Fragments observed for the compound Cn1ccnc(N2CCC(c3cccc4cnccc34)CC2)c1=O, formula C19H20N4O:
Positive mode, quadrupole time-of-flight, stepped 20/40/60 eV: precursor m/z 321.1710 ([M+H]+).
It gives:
111.056, 50 (C5H7N2O+); 136.051, 38 (C6H6N3O+); 138.067, 102 (C6H8N3O+); 156.081, 40 (C11H10N+); 164.083, 85 (C8H10N3O+); 168.081, 81 (C12H10N+); 170.097, 345 (C12H12N+); 321.172, 999 (C19H21N4O+)
Ion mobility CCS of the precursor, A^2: 184.6
